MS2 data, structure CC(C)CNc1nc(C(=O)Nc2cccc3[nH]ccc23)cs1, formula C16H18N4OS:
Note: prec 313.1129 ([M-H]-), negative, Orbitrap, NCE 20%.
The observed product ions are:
157.039 (48), 198.066 (55), 214.043 (21), 215.027 (54), 313.111 (100)
